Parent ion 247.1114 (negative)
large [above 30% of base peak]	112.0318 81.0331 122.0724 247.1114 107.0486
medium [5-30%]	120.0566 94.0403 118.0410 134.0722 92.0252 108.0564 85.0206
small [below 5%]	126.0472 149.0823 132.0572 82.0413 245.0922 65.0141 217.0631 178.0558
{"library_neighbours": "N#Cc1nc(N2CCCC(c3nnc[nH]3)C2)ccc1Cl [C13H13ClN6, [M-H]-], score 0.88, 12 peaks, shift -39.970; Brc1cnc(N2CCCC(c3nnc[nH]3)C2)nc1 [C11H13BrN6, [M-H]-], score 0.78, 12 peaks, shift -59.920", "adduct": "[M-H]-", "neutral_mass": "248.1186", "formula": "C11H13FN6", "name": "5-fluoro-2-[3-(4H-1,2,4-triazol-3-yl)piperidin-1-yl]pyrimidine", "smiles": "Fc1cnc(N2CCCC(c3nnc[nH]3)C2)nc1", "instrument": "Bruker timsTOF Pro 2", "collision_energy": "40 eV", "ccs": "159.1"}
